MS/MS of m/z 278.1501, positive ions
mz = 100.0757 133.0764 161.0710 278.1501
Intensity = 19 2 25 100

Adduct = [M+H]+
Neutral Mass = 277.1426
Formula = C14H19N3O3
Smiles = O=C(O)CCCCNC(=O)C1CCc2ncncc2C1
Instrument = Orbitrap ID-X
Collision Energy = NCE 15%
